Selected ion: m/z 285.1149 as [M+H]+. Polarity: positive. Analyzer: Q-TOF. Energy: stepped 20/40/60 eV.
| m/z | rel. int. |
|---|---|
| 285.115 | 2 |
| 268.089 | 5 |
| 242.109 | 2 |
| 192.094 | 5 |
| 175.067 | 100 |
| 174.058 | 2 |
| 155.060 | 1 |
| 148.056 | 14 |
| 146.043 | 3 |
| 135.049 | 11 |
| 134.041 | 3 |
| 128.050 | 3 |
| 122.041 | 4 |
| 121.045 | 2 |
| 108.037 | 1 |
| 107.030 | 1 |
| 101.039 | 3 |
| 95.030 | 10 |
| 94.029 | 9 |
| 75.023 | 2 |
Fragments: 268.089 C15H11FN3O+; 192.094 C10H11FN3+; 175.067 C10H8FN2+; 95.030 C6H4F+; 94.029 C5H4NO+
Neutral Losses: H3N (ammonia) to 268.089
Formula: C15H13FN4O
Smiles: O=C(NCc1ccn(-c2ccc(F)cc2)n1)c1ccc[nH]1
